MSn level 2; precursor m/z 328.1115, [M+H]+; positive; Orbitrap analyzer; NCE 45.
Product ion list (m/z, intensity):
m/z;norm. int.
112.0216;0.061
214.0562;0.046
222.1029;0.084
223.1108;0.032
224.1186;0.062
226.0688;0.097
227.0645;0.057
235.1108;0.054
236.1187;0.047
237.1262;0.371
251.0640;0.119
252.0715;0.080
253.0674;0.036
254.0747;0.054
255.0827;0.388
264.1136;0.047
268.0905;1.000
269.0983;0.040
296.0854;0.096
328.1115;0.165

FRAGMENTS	296.0854 C16H14N3OS+; 268.0905 C15H14N3S+; 254.0747 C14H12N3S+; 252.0715 C15H12N2S+; 251.0640 C15H11N2S+; 224.1186 C14H14N3+; 222.1029 C14H12N3+
NEUTRAL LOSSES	CH4O (methanol) to 296.0854
FORMULA	C17H17N3O2S
RDBE	11
SMILES	COC(=O)CSc1cc(C)nc2c(-c3ccccc3)c(C)nn12
